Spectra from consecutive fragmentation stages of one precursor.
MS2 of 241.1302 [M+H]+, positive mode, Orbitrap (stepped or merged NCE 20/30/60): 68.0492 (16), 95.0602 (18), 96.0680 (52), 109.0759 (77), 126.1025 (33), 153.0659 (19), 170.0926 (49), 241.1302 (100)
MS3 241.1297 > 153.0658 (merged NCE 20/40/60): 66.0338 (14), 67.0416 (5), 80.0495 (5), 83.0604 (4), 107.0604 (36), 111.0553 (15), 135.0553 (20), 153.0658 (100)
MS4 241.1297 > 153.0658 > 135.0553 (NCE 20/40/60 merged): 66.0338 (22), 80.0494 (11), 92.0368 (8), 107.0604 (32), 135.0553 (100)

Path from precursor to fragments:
C10H17N4O3+ -(C3H8N2O)-> C7H9N2O2+ -(H2O)-> C7H7N2O+
What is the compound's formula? C10H16N4O3. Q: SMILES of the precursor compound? Cn1cncc1CC(NC(=O)CCN)C(=O)O. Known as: Anserine.
